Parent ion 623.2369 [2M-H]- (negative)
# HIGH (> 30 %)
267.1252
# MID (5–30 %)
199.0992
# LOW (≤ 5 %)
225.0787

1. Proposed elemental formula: C16H16N4O3
2. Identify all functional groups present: carboxylic acid, amide, benzene ring
3. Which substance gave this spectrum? 1-{[3-(3-cyclopropyl-1H-1,2,4-triazol-5-yl)phenyl]carbamoyl}cyclopropane-1-carboxylic acid
4. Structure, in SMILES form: C1CC1c1n[nH]c(-c2cccc(NC(=O)C3(C(=O)O)CC3)c2)n1
5. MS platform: Bruker timsTOF Pro 2
6. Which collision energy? 60 eV
7. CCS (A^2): 255.4
